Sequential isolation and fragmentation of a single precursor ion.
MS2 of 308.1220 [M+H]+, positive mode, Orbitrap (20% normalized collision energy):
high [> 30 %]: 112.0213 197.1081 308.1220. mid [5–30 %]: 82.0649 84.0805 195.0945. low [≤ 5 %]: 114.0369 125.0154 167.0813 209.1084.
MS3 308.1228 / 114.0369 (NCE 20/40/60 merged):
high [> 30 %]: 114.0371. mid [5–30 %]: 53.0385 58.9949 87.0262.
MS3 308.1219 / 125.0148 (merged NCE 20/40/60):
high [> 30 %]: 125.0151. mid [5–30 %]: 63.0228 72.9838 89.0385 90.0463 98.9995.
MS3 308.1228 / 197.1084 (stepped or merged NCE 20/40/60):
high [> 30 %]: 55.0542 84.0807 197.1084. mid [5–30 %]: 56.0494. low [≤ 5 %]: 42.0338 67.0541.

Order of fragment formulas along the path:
C15H19FN3OS+, minus C10H11FN2O gives C5H8NS+
C15H19FN3OS+, minus C5H5NS gives C10H14FN2O+
- Formula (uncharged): C15H18FN3OS
- Propose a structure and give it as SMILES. c1nc(C)c(CN2CCC(COc3ccc(F)cn3)C2)s1
